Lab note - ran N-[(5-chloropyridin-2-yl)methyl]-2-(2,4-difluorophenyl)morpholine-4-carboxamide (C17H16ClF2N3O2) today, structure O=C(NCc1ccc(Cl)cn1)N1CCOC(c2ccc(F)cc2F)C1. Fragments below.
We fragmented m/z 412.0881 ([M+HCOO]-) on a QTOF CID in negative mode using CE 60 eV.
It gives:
84.045 [39]
93.015 [30]
113.022 [85]
127.037 [8]
134.042 [13]
135.024 [20]
135.037 [7]
140.050 [8]
142.044 [13]
146.041 [100]
156.045 [10]
209.064 [27]
Ion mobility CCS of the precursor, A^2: 195.2
